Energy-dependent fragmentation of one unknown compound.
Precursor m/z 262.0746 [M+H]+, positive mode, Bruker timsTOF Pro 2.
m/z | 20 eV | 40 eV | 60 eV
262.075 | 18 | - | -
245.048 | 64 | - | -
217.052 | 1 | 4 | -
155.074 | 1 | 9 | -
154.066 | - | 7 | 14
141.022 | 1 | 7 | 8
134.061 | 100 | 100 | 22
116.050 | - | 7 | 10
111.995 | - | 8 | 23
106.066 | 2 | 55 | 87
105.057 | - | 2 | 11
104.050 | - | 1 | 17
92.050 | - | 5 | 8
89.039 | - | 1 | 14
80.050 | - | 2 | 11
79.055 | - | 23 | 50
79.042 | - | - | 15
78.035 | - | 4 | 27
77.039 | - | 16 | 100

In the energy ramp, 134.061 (C8H8NO+) starts as the base peak and 77.039 (C6H5+) ends as it.
Q: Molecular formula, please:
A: C13H12ClN3O
Q: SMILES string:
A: C(N)(=O)c1cccc(CNc2ccc(Cl)cn2)c1
